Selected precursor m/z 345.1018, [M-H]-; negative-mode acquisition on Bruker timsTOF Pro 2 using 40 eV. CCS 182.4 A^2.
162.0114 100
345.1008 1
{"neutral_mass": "346.1084", "formula": "C18H19ClN2O3", "fragments": "162.0114 C9H5ClN-", "groups": "amide, benzene ring, pyridine, aryl chloride", "smiles": "O=C(NC1CCOC12CCOCC2)c1ccnc2cc(Cl)ccc12"}
